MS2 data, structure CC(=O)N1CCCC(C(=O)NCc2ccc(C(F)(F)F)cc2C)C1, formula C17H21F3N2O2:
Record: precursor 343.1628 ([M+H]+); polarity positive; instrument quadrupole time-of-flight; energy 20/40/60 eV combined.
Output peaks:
n	MZ	int	assignment
1	84.0815	534	C5H10N+
2	112.0764	1000	C6H10NO+
3	126.0920	231	C7H12NO+
4	127.0896	28
5	133.0456	93
6	153.0519	35
7	154.0867	389	C8H12NO2+
8	173.0578	592	C9H8F3+
9	301.1530	46	C15H20F3N2O+
10	323.1576	343	C17H21F2N2O2+
11	325.1534	26	C17H20F3N2O+
12	343.1640	751	C17H22F3N2O2+
